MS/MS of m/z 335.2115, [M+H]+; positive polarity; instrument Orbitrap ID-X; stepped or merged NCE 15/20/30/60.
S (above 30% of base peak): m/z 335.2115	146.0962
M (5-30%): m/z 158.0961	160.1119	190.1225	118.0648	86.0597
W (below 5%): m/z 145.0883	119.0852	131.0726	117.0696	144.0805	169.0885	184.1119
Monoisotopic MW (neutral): 334.2045. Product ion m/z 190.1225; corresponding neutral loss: C10H11N. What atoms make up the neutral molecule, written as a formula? C22H26N2O. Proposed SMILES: Cc1c(C)n(CC(O)CN2CCc3ccccc3C2)c2ccccc12. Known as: 1-(3,4-dihydro-2(1H)-isoquinolinyl)-3-(2,3-dimethyl-1H-indol-1-yl)-2-propanol.
